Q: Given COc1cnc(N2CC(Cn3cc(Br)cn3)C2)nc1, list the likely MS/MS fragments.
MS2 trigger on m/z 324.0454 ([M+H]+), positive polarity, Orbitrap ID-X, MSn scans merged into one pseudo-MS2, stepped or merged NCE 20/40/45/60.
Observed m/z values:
strong (>30%): 138.0660 [C6H8N3O+] 178.0975 [C9H12N3O+] 324.0455 [C12H15BrN5O+]
medium (5-30%): 68.0368 [C3H4N2+] 95.0477 [C4H5N3+] 123.0426 [C5H5N3O+] 127.0501 198.9866 [C7H8BrN2+]
weak (<5%): 54.0338 [C3H4N+] 55.0178 56.0495 [C3H6N+] 68.0130 91.0537 111.0552 [C5H7N2O+] 119.0602 [C7H7N2+] 134.0712 [C7H8N3+] 135.0789 [C7H9N3+] 163.0739 [C8H9N3O+]
